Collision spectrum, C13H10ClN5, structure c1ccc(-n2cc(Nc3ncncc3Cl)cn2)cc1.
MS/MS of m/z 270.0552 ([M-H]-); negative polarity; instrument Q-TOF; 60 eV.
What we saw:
# dominant
117.0461 130.0286 141.0463 [C9H5N2-]
# intermediate
142.0420 206.0606
# minor
88.0056 103.0189 157.0407 165.0464 205.0511
CCS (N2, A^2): 160.7
